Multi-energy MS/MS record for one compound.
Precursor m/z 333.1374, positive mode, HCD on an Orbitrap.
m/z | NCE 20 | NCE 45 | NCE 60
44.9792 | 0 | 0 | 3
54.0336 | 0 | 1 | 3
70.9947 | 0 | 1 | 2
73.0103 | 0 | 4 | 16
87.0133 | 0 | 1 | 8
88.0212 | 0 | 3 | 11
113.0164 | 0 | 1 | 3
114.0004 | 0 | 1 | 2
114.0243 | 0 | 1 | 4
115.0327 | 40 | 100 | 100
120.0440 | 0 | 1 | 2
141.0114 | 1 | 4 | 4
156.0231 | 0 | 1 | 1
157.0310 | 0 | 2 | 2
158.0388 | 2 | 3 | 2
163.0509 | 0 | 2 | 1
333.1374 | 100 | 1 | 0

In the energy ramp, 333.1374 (C16H21N4O2S+) starts as the base peak and 115.0327 (C4H7N2S+) ends as it.
Adduct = [M+H]+
Formula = C16H20N4O2S
Smiles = CCCCOc1ccc(C=NNC(=O)c2sc(N)nc2C)cc1
